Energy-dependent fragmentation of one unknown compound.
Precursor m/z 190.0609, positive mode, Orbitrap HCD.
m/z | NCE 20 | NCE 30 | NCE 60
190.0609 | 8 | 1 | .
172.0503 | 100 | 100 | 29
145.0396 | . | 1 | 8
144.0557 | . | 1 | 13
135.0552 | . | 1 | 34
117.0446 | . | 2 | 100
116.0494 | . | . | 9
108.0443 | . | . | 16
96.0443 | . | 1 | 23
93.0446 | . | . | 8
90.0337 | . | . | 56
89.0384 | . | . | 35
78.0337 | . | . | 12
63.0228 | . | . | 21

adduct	[M+H]+
fragments	172.0503 C9H6N3O+; 144.0557 C8H6N3+; 108.0443 C6H6NO+; 96.0443 C5H6NO+; 90.0337 C6H4N+; 78.0337 C5H4N+; 63.0228 C5H3+
formula	C9H7N3O2
smiles	O=C(O)c1cccnc1-n1cccn1
